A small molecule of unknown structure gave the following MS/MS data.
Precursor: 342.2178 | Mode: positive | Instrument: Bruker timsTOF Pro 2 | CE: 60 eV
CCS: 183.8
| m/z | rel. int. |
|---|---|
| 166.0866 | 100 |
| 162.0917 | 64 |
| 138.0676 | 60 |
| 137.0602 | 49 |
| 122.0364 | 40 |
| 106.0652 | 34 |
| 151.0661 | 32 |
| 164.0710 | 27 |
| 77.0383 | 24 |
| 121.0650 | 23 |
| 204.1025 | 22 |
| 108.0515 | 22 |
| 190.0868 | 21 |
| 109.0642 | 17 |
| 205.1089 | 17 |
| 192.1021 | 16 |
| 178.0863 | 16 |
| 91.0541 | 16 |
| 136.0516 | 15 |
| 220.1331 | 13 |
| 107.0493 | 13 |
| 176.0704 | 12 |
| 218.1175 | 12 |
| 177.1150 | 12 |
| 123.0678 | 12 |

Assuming [M+H]+, what neutral mass results? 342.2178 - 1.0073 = 341.2105 Da.
Taking C20H27N3O2 from the 27 candidates at 10 ppm (+0.6 ppm error, RDBE 9).
Fragment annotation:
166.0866 C9H12NO2+, loss of C11H16N2
164.0710 C9H10NO2+, loss of C11H18N2
162.0917 C10H12NO+, loss of C10H16N2O
137.0602 C8H9O2+, loss of C12H19N3
106.0652 C7H8N+, loss of C13H20N2O2
Fragment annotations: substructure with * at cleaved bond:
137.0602 *c1cc(OC)cc(OC)c1
106.0652 *C(C)c1ccccn1
Structure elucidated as COc1cc(OC)cc(N2CCC(NC(C)c3ccccn3)CC2)c1; its formula is C20H27N3O2.
Stereoisomers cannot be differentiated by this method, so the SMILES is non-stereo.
